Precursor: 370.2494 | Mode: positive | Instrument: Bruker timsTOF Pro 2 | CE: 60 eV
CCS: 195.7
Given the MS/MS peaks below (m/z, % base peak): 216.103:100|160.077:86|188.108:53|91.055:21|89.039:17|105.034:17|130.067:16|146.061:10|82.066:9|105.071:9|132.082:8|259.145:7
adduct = [M+H]+
formula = C22H31N3O2
smiles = O=C1CCCCN1Cc1ccc(C(=O)N2CCNC3(CCCCC3)C2)cc1
